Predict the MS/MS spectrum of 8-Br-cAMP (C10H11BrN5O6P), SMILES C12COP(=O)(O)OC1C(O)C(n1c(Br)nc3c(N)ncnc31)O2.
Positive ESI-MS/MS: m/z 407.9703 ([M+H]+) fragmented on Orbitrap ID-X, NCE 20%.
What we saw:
strong (>30%): 213.9724 [C5H5BrN5+]
medium (5-30%): 97.0283 [C5H5O2+] 407.9702 [C10H12BrN5O6P+]
weak (<5%): 176.9949 [C5H6O5P+]
